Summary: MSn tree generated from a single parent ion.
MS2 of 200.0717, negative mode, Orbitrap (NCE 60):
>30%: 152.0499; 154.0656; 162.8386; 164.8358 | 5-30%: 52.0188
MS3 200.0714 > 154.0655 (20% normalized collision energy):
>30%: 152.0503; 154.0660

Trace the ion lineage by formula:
C12H10NO2- -(CH2O2)-> C11H8N-
Adduct	[M-H]-
Formula	C12H11NO2
Smiles	N#CC1(C(=O)O)CCc2ccccc2C1
Name	2-cyano-1,2,3,4-tetrahydronaphthalene-2-carboxylic acid
